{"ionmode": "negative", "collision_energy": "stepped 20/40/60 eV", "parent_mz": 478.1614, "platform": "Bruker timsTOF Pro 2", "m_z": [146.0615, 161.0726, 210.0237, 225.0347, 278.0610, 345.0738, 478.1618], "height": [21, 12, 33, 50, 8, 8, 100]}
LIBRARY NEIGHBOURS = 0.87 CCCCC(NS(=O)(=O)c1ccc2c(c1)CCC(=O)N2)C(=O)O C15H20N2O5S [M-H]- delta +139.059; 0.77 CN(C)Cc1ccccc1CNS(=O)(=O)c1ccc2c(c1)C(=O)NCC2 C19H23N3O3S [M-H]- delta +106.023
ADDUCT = [M-H]-
NEUTRAL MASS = 479.1679
CANDIDATE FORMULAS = C26H26FN3O3S (+1.6 ppm), C20H24F2N7O3P (+8.4 ppm), C21H23F6N3O3 (+9.0 ppm); 279 CHNOPSFCl formulas within 10 ppm
FORMULA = C26H26FN3O3S
FRAGMENTS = 210.0237 C9H8NO3S-, 146.0615 C9H8NO-
SMILES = O=C1CCc2cc(S(=O)(=O)NC3CN(Cc4ccccc4)CC3c3ccc(F)cc3)ccc2N1
